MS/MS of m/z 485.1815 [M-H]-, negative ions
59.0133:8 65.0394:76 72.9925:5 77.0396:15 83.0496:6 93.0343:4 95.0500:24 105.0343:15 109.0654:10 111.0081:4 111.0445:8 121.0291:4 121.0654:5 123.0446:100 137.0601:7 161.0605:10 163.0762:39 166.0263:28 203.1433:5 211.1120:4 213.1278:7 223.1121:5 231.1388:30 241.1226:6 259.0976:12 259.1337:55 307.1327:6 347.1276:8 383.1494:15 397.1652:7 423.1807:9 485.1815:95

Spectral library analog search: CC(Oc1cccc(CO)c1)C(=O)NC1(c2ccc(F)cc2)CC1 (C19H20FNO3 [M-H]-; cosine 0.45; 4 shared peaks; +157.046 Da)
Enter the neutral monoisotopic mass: 486.1890
Formula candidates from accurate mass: C26H30O9 (-0.4 ppm), C22H32ClF5N2S (-1.5 ppm), C20H31N4O8P (+1.7 ppm), C14H34Cl2F2N8O2S (+3.5 ppm); 154 CHNOPSFCl formulas within 5 ppm
Molecular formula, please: C26H30O9
Write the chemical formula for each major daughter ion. 259.1337 C16H19O3-; 231.1388 C15H19O2-; 166.0263 C8H6O4-; 163.0762 C10H11O2-; 123.0446 C7H7O2-; 105.0343 C7H5O-; 95.0500 C6H7O-; 65.0394 C5H5-
What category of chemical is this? Steroids and steroid derivatives
Where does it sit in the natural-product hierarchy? Terpenoids; Triterpenoids; Limonoids
Deduced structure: CC1(C)OC2CC(=O)OCC23C1C(=O)C(O)C1(C)C3CCC2(C)C(c3ccoc3)OC(=O)C3OC321
Which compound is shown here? Rutaevin
Biological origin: Tetradium glabrifolium, Tetradium ruticarpum, Fagaropsis glabra and 3 more
Instrument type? Orbitrap ID-X, MSn scans merged into one pseudo-MS2
Collision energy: NCE 20/40/45/60 merged
